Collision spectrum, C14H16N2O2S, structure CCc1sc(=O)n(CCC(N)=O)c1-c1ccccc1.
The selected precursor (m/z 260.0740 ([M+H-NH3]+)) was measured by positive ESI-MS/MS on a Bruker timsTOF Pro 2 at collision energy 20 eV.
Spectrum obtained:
260.075	17
218.064	54
206.064	100
200.107	3
190.069	36
158.097	9
CCS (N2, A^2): 153.6
